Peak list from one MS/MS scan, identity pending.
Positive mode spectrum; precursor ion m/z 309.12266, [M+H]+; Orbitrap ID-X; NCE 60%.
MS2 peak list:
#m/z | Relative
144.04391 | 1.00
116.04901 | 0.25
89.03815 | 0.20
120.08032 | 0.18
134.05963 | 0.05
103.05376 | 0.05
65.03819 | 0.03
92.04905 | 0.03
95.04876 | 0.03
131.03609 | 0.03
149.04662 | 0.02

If [M+H]+ is correct, the neutral compound is 309.12266 - 1.0073 = 308.1154 Da.
23 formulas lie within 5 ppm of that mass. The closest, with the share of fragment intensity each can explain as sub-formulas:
C13H17ClN6O +0.5 ppm, 99%
C12H17N6O2P +1.0 ppm, 100%
C18H16N2O3 -2.3 ppm, 100%
C11H13FN8O2 +2.7 ppm, 100%
C11H16N8OS -4.5 ppm, 99%
Coverage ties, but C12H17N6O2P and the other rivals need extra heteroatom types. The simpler C18H16N2O3 is right (-2.3 ppm; RDBE 12).
Major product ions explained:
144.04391 C9H6NO+, loss of C9H11NO2
134.05963 C8H8NO+, loss of C10H9NO2
120.08032 C8H10N+, loss of C10H7NO3; phenylalanine immonium
116.04901 C8H6N+, loss of C10H11NO3
103.05376 C8H7+, loss of C10H10N2O3
89.03815 C7H5+, loss of C11H12N2O3
Fragment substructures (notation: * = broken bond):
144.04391 *C(=O)c1cc2ccccc2[nH]1
120.08032 *NC(*)Cc1ccccc1
116.04901 *c1cc2ccccc2[nH]1
103.05376 *C(*)Cc1ccccc1
Final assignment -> 1H-indole-2-carboxylic acid L-phenylalanine, C18H16N2O3, O=C(NC(Cc1ccccc1)C(=O)O)c1cc2ccccc2[nH]1
